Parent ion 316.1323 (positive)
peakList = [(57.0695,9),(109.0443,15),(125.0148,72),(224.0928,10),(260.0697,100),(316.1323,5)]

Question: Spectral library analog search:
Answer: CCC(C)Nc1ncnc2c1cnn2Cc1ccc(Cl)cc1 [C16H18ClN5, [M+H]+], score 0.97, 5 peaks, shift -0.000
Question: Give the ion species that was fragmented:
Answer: [M+H]+
Question: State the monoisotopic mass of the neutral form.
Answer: 315.1259
Question: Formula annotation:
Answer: C21H17NO2
Question: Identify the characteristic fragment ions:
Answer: 57.0695 = butyl cation
Question: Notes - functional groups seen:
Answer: imide; benzene ring
Question: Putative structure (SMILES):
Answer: O=C1C2C(C(=O)N1c1ccc3ccccc3c1)C1C=CC2C12CC2
Question: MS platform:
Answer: Orbitrap ID-X
Question: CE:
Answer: 45% (normalized)
